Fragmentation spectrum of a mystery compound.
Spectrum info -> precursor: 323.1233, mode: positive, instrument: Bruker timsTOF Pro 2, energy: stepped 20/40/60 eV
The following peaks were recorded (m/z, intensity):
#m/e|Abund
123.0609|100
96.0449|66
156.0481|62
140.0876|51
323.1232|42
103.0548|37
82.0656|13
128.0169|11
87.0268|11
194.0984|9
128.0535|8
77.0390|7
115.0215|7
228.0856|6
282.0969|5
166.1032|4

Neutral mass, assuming [M+H]+: 323.1233 - 1.0073 = 322.1160 Da.
Accurate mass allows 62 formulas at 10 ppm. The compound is C16H19FN2O2S (+2.8 ppm, 8 rings plus double bonds).
Major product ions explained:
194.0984 C11H13FNO+, loss of C5H7NOS
156.0481 C7H10NOS+, loss of C9H10FNO
140.0876 C8H11FN+, loss of C8H9NO2S
128.0169 C5H6NOS+, loss of C11H14FNO
123.0609 C8H8F+, loss of C8H12N2O2S
103.0548 C8H7+, loss of C8H13FN2O2S
96.0449 C5H6NO+, loss of C11H14FNOS
87.0268 C4H7S+, loss of C12H13FN2O2
82.0656 C5H8N+, loss of C11H12FNO2S
Annotated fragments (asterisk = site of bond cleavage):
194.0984 *C(C)C(=O)NCCc1ccc(F)cc1
156.0481 *C(C)SCc1cc(C)no1
140.0876 *NCCc1ccc(F)cc1
128.0169 *SCc1cc(C)no1
Our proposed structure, Cc1cc(CSC(C)C(=O)NCCc2ccc(F)cc2)on1, matches the formula C16H19FN2O2S.
